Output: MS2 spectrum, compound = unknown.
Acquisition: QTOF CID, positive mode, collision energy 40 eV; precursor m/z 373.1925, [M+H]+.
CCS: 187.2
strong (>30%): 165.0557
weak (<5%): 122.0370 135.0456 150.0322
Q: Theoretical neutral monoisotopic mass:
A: 372.1849
Q: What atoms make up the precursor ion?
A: C21H26FN2O3+
Q: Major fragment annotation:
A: 165.0557 C9H9O3+
Q: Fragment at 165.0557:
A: C9H9O3+
Q: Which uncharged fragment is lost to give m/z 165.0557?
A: C12H17FN2
Q: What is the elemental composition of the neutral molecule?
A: C21H25FN2O3
Q: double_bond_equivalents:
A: 10
Q: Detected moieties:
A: amide, methoxy, secondary amine, benzene ring, piperidine, aryl fluoride
Q: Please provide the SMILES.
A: COc1ccc(C(=O)N2CCC(NCc3cccc(F)c3)CC2)c(OC)c1
